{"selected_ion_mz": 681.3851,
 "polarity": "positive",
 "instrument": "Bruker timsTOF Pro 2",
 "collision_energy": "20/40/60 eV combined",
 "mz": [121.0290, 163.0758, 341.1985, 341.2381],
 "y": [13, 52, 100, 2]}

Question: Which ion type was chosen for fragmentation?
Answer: [2M+H]+
Question: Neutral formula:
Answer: C19H24N4O2
Question: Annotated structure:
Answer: CCCOc1ccc(C(=O)N2CCC(Nc3cccnn3)CC2)cc1
Question: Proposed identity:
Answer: N-[1-(4-propoxybenzoyl)piperidin-4-yl]pyridazin-3-amine
